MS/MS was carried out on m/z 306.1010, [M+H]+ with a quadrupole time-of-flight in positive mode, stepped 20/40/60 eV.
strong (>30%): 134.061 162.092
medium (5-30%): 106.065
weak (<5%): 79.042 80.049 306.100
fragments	162.092 C10H12NO+, 134.061 C8H8NO+, 106.065 C7H8N+
formula	C15H16ClN3O2
rdbe	9
groups	amide, pyridine, aryl chloride
smiles	O=C(NC1CCCOC1c1ccncc1)c1cc(Cl)c[nH]1
name	4-chloro-N-[(2R,3S)-2-(pyridin-4-yl)oxan-3-yl]-1H-pyrrole-2-carboxamide
